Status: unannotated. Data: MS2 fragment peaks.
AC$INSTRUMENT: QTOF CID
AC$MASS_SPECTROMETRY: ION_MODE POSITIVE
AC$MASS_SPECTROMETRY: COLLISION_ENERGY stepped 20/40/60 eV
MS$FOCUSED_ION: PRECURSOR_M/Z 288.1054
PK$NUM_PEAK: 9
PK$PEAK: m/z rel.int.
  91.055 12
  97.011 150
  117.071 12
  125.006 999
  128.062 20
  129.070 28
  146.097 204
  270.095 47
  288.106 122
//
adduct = [M+H]+
formula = C16H17NO2S
smiles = Cc1cscc1C(=O)N1CCc2ccccc2C1CO
